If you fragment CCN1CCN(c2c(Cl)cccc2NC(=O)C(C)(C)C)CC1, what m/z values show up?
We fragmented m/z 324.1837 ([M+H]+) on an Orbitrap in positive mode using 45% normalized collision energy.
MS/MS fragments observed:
41.0384: 2 / 57.0696: 100 / 72.0804: 6 /
179.0370: 2 / 209.0714: 4 / 240.1262: 5 /
249.1060: 3 / 324.1848: 2
